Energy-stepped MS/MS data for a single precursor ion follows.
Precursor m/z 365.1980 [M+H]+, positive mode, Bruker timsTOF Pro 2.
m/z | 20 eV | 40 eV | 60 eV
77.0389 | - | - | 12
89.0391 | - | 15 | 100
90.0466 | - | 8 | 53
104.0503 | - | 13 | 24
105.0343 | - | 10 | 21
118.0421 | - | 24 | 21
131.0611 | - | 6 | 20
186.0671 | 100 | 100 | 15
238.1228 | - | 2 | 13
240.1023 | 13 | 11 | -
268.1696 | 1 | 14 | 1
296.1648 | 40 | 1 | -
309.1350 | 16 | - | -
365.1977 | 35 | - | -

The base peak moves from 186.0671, C10H8N3O+, at the lowest energy to 89.0391, C7H5+, at the highest.
Q: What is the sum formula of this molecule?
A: C21H24N4O2
Q: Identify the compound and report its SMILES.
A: COc1ccc(C(C)(C)C)cc1NC(=O)c1ccc(Cn2cncn2)cc1
